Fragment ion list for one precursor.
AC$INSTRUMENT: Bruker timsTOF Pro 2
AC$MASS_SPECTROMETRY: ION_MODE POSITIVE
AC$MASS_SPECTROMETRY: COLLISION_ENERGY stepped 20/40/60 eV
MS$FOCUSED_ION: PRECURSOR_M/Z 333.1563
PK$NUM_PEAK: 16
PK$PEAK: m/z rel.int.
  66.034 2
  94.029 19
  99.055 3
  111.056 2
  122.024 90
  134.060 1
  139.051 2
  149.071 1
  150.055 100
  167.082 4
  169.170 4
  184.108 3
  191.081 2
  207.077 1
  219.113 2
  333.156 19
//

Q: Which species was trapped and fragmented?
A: [M+H]+
Q: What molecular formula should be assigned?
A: C16H20N4O4
Q: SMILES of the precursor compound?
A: CCOc1ccc(C(=O)NC2COCC2Oc2cnn(C)c2)cn1
